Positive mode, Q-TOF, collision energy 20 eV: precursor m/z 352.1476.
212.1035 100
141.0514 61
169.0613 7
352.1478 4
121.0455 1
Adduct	[M+H]+
Candidate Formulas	C17H19F2N3O3 (+2.5 ppm), C14H24Cl2FN5 (+3.0 ppm), C11H22ClN7O4 (-5.3 ppm), C10H16F3N9O2 (+6.9 ppm), C15H27FNO3PS (-8.6 ppm); 63 CHNOPSFCl formulas within 10 ppm
Formula	C17H19F2N3O3
Groups	amide; methoxy; tertiary amine; benzene ring; piperazine; aryl fluoride
Smiles	COc1cc(C(=O)N2CCN(C(C)c3ccc(F)cc3F)CC2)on1
